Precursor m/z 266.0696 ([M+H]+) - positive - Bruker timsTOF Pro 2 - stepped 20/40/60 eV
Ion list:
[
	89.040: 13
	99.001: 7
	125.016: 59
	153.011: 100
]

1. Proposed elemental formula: C12H12ClN3O2
2. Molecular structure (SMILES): Cc1nc(CNC(=O)c2ccc(C)c(Cl)c2)no1
